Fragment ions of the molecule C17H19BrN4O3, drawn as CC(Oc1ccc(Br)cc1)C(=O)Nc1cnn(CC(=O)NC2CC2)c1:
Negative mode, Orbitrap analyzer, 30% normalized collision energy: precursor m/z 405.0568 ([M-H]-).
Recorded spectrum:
78.9186: 18
170.9450: 100
222.9875: 14
234.9754: 31
249.9988: 23
268.9475: 10
333.0366: 87
